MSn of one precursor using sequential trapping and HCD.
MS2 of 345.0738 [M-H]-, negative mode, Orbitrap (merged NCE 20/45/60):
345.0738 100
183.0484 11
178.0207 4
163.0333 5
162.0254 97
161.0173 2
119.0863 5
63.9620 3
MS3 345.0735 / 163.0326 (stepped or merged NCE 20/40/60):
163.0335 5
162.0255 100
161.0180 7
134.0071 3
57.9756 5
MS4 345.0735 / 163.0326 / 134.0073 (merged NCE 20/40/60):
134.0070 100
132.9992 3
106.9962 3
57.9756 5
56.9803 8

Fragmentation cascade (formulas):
C17H17N2O2S2-, minus C9H10O2S gives C8H7N2S-, minus CH3N gives C7H4NS-
1. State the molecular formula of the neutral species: C17H18N2O2S2
2. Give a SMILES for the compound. Cc1cc(C)c(S(=O)(=O)Nc2nc3c(C)cccc3s2)c(C)c1
